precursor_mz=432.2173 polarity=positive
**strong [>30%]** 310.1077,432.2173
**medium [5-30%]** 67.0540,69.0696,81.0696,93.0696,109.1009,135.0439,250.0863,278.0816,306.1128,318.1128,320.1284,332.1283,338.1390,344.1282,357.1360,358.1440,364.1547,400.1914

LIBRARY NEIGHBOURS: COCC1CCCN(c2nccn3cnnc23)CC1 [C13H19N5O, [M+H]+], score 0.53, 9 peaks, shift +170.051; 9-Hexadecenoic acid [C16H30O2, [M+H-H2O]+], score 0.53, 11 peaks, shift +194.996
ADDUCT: [M+H-H2O]+
NEUTRAL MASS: 449.2202
FORMULA: C27H31NO5
FRAGMENTS: 400.1914 C26H26NO3+, 344.1282 C22H18NO3+, 310.1077 C18H16NO4+, 306.1128 C19H16NO3+, 278.0816 C17H12NO3+, 109.1009 C8H13+, 81.0696 C6H9+, 69.0696 C5H9+
DIAGNOSTIC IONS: 69.0696 = prenyl cation
CLASS: Quinolines and derivatives / Phenylquinolines
SMILES: c1cc(OC)ccc1C1(O)c2c(ccc3c2OC(C)(CCC=C(C)C)C=C3)NC(=O)C1OC
INSTRUMENT: Orbitrap ID-X
COLLISION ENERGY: merged NCE 20/30/60
